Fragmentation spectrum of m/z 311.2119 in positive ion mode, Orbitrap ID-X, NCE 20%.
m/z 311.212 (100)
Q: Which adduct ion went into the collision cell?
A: [M+H]+
Q: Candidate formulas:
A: C20H26N2O (+0.4 ppm), C12H30N4O3S (+2.5 ppm), C18H31O2P (-5.0 ppm); 7 CHNOPSFCl formulas within 5 ppm
Q: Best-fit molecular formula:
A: C20H26N2O
